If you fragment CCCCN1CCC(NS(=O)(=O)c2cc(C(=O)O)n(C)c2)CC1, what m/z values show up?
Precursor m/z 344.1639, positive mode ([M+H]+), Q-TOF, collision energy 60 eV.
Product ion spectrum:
98.0971 999 C6H12N+
140.1438 290 C9H18N+
84.0817 273 C5H10N+
96.0817 270 C6H10N+
70.0660 222 C4H8N+
140.0347 191
111.1057 60 C7H13N+
82.0662 55 C5H8N+
110.0977 43 C7H12N+
83.0737 33 C5H9N+
138.1286 31 C9H16N+
112.1136 27 C7H14N+
Ion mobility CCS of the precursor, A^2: 183.4
